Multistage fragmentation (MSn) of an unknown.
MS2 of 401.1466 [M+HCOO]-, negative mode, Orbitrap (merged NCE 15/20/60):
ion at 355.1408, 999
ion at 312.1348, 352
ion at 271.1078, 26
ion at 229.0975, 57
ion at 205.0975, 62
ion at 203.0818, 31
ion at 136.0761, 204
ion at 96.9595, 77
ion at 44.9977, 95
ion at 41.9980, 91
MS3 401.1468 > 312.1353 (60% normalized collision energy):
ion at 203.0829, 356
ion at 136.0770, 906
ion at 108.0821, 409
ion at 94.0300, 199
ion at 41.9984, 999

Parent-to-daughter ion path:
C19H21N4O6- -(C2H3NO3)-> C17H18N3O3-
Best-fit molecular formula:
C18H20N4O4
Write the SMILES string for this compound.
c1(C(C)C)cc(C(=O)N2CC3CC2C3c2ocnc2C(N)=O)cc(=O)[nH]1
